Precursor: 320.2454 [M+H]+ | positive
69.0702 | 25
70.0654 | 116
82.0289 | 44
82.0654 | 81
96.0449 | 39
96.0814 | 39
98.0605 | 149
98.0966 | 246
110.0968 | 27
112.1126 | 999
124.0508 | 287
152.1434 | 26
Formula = C17H29N5O
Fragments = 124.0508 C5H6N3O+; 112.1126 C7H14N+; 98.0966 C6H12N+; 98.0605 C5H8NO+; 96.0814 C6H10N+; 82.0654 C5H8N+; 82.0289 C4H4NO+; 70.0654 C4H8N+
Smiles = CC1CCN(CC2CCCN(C(=O)Cc3cnnn3C)C2)CC1
Instrument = Bruker timsTOF Pro 2
Collision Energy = 60 eV
